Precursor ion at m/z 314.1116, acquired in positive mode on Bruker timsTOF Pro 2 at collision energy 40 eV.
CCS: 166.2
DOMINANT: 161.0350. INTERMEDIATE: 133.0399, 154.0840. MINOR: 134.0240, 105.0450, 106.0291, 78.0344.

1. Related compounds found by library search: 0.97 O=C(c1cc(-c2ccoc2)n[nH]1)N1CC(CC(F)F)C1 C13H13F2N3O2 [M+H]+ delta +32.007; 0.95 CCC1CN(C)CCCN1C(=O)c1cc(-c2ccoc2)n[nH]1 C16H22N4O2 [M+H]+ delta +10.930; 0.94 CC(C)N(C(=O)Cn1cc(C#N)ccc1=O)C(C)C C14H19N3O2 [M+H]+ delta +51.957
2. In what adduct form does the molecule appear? [M+H]+
3. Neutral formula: C14H14F3N3O2
4. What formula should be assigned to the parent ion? C14H15F3N3O2+
5. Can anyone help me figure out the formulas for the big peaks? 161.0350 C8H5N2O2+, 154.0840 C6H11F3N+, 133.0399 C7H5N2O+, 105.0450 C6H5N2+
6. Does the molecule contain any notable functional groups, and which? amide, furan, pyrazole, trifluoromethyl
7. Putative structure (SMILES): CC1(CC(F)(F)F)CN(C(=O)c2c[nH]nc2-c2ccoc2)C1
